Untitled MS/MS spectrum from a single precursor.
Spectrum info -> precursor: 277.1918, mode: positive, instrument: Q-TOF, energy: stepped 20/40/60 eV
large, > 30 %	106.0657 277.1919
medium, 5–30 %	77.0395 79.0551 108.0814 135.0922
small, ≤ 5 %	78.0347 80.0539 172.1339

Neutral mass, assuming [M+H]+: 277.1918 - 1.0073 = 276.1845 Da.
The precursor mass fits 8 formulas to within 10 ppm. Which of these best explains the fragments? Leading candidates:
C9H24N8S +0.2 ppm, 12%
C16H24N2O2 +2.7 ppm, 99%
C9H21FN8O +8.3 ppm, 20%
Going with C16H24N2O2 here - most fragments fit it, +2.7 ppm off, RDBE 6.
The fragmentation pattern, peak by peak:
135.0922 C8H11N2+, loss of C8H14O2
108.0814 C7H10N+, loss of C9H15NO2
106.0657 C7H8N+, loss of C9H17NO2
79.0551 C6H7+, loss of C10H18N2O2
77.0395 C6H5+, loss of C10H20N2O2
Fragment-to-structure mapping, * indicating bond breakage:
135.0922 *CNCc1cccnc1C
108.0814 *Cc1cccnc1C
106.0657 *Cc1cccnc1C
79.0551 *C1(*)CCCCC1
Identified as c1(CNCC2(C(=O)OC)CCCCC2)cccnc1C (molecular formula C16H24N2O2).
